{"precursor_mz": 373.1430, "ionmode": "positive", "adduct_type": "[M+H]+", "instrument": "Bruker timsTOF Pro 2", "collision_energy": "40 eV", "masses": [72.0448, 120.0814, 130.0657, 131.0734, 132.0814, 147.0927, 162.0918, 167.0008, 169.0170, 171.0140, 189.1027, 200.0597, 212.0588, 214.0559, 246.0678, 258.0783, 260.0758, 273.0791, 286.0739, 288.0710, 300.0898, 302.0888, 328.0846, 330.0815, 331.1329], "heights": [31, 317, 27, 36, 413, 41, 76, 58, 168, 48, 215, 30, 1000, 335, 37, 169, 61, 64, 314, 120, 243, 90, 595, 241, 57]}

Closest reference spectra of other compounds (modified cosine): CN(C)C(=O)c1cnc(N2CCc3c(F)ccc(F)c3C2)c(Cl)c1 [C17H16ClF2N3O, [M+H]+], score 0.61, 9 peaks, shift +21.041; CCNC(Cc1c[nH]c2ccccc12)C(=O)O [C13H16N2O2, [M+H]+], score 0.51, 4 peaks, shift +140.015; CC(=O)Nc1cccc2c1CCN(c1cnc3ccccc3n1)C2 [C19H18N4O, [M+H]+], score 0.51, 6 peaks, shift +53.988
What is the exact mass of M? 372.1353
Based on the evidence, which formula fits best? C19H21ClN4O2
Detected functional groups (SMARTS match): amide, benzene ring, pyridine, aryl chloride
In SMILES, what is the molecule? CC(=O)Nc1ccc2c(c1)CN(c1ncc(C(=O)N(C)C)cc1Cl)CC2
